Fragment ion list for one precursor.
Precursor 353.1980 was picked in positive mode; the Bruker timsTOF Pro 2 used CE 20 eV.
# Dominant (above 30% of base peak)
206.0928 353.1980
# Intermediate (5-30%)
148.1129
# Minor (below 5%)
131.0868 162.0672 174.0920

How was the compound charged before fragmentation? [M+H]+
Formula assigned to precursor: C20H25N4O2+
Neutral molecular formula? C20H24N4O2
Degrees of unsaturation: 11
What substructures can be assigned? urea; benzene ring; pyridine; morpholine; pyrrolidine
Proposed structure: O=C(Nc1cccnc1N1CCOCC1)N1CCC(c2ccccc2)C1
Molecule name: N-[2-(morpholin-4-yl)pyridin-3-yl]-3-phenylpyrrolidine-1-carboxamide
